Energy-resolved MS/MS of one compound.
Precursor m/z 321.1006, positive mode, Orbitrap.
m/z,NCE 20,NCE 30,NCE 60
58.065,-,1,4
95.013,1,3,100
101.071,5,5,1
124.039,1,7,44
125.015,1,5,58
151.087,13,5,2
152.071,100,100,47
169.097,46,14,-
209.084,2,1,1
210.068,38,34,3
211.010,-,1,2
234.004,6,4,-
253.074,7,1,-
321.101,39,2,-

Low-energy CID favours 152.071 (C8H10NO2+), whereas high-energy CID favours 95.013 (C5H3O2+).
Adduct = [M+H]+
Fragments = 210.068 C11H13ClNO+; 169.097 C8H13N2O2+; 152.071 C8H10NO2+; 151.087 C8H11N2O+; 125.015 C7H6Cl+; 124.039 C6H6NO2+; 95.013 C5H3O2+
Formula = C16H17ClN2O3
Smiles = O=C(Cc1ccc(Cl)cc1)NCCCNC(=O)c1ccco1
